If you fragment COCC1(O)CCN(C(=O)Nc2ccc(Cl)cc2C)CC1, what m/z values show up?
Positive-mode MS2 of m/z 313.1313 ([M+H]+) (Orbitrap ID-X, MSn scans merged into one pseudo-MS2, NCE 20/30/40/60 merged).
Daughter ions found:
m/z:67.054; relInt:0.11 | m/z:79.054; relInt:0.12 | m/z:80.049; relInt:0.12 | m/z:81.057; relInt:0.12 | m/z:96.081; relInt:1.00 | m/z:128.107; relInt:0.43 |
m/z:146.117; relInt:0.31 | m/z:263.095; relInt:0.10
